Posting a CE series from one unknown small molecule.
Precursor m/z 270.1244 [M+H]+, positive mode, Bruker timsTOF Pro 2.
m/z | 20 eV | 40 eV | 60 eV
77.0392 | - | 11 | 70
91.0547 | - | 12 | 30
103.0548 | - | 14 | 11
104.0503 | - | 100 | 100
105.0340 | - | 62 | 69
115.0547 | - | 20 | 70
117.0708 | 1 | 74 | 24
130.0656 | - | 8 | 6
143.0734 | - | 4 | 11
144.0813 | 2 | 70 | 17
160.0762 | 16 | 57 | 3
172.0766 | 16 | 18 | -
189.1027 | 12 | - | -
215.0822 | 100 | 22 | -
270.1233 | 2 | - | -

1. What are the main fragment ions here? 215.0822 C12H11N2O2+, 189.1027 C11H13N2O+, 172.0766 C11H10NO+, 160.0762 C10H10NO+, 144.0813 C10H10N+, 143.0734 C10H9N+, 77.0392 C6H5+
2. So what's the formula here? C15H15N3O2
3. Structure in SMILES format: N(CCc1coc(-c2ccccc2)n1)C(=O)NCC#C
